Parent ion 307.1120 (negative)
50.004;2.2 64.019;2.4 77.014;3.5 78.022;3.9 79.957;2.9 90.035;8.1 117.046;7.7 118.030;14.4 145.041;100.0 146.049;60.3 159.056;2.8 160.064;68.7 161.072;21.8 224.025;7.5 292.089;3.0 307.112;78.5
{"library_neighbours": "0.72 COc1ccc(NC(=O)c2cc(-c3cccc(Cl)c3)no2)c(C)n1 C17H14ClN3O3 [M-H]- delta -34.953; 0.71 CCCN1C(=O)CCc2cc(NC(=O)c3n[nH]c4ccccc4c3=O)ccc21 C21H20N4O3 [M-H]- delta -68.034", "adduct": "[M-H]-", "neutral_mass": "308.1195", "formula": "C15H20N2O3S", "fragments": "160.064 C9H8N2O-, 146.049 C8H6N2O-, 145.041 C8H5N2O-", "groups": "lactam; aniline nitrogen; sulfonamide; benzene ring", "smiles": "CN1C(=O)Cc2cc(NS(=O)(=O)C3CCCCC3)ccc21", "instrument": "Orbitrap ID-X, MSn scans merged into one pseudo-MS2", "collision_energy": "stepped or merged NCE 20/40/45/60"}
